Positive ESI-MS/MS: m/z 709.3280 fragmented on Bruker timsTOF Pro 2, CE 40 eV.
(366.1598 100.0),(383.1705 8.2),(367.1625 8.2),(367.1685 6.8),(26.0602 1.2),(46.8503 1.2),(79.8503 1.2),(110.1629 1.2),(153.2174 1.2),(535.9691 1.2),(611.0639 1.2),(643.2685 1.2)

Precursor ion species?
[2M+Na]+
Uncharged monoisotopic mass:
343.1696
What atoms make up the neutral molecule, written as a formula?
C19H22FN3O2
What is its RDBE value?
10
Best-matching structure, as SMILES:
Cn1ccnc1C1OCCCC1C(=O)N1CCc2cc(F)ccc2C1
